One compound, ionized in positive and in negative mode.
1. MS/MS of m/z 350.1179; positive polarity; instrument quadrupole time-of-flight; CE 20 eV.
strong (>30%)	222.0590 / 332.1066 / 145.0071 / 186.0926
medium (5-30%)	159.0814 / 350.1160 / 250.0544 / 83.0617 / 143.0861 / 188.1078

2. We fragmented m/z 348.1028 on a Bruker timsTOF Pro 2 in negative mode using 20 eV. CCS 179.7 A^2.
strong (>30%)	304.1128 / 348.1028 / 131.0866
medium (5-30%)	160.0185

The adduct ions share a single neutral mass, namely 349.1106 from 350.1179 as [M+H]+, 349.1101 from 348.1028 as [M-H]-.
Write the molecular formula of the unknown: C16H19N3O4S
Key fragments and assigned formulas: from the [M+H]+ precursor, 332.1066 C16H18N3O3S+, 222.0590 C11H12NO2S+, 186.0926 C12H12NO+, 159.0814 C11H11O+, 145.0071 C4H5N2O2S+
So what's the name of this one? rac-(3R,4S)-1-[(1-methyl-1H-pyrazol-4-yl)sulfonyl]-4-(3-methylphenyl)pyrrolidine-3-carboxylic acid
Proposed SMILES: Cc1cccc(C2CN(S(=O)(=O)c3cnn(C)c3)CC2C(=O)O)c1
